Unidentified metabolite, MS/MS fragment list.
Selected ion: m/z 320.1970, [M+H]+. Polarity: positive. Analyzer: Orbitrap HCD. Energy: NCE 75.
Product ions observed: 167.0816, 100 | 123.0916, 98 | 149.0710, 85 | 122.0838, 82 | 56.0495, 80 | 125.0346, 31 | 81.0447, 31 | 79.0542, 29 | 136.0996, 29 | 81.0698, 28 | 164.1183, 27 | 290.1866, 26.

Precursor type [M+H]+; M(neutral) = 320.1970 - 1.0073 = 319.1897 Da.
A 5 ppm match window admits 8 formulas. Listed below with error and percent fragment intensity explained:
C17H25N3O3 +0.4 ppm, 100%
C10H25N9OS -1.7 ppm, 66%
C11H26N7O2P +3.6 ppm, 83%
Given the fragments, C17H25N3O3 is the most plausible formula (+0.4 ppm; RDBE 7).
Top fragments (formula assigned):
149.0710 C8H9N2O+, loss of C9H17NO2
123.0916 C7H11N2+, loss of C10H15NO3
122.0838 C7H10N2+, loss of C10H16NO3
81.0447 C4H5N2+, loss of C13H21NO3
56.0495 C3H6N+, loss of C14H20N2O3
Bond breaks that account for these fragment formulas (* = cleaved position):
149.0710 *C(=O)c1cnc2n1CCCC2
123.0916 *c1cnc2n1CCCC2
122.0838 *c1cnc2n1CCCC2
It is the C17H25N3O3 compound drawn as O=C(c1cnc2n1CCCC2)N1CCOC2(CCOCC2)CC1.
